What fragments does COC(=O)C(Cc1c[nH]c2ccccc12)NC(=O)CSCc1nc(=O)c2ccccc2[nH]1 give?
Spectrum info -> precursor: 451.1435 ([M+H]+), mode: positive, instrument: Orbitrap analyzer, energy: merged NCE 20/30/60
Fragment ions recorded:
147.0551 : 13, 160.0756 : 23, 161.0708 : 44, 169.0759 : 32, 170.0599 : 17,
191.0272 : 100, 202.0861 : 32, 205.0428 : 38, 219.1127 : 13, 229.0969 : 19,
233.0377 : 38, 451.1430 : 24
